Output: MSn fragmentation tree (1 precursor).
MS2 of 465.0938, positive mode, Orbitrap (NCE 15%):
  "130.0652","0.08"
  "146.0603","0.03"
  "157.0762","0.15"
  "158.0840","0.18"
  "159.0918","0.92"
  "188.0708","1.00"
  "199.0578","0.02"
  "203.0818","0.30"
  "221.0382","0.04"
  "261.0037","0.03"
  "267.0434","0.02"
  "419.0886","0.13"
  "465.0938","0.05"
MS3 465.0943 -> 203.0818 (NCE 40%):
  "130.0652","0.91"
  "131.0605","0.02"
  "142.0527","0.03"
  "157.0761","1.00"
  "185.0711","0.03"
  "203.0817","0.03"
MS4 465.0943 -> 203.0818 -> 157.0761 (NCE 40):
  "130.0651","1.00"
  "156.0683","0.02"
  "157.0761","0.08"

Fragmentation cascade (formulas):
C24H21N2O4S2+ -(C13H10O2S2)-> C11H11N2O2+ -(CH2O2)-> C10H9N2+
Adduct: [M+H]+
Top-ranked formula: C24H20N2O4S2
Can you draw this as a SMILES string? Cc1ccc(C#Cc2ccc(S(=O)(=O)NC(Cc3c[nH]c4ccccc34)C(=O)O)s2)cc1
